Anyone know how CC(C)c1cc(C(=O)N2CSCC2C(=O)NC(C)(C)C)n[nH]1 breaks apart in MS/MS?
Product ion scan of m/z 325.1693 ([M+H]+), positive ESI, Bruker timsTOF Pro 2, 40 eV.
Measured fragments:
195.0604 <32>; 137.0729 <999>; 137.0692 <500>; 105.0705 <283>; 105.0381 <23>; 103.0571 <24>
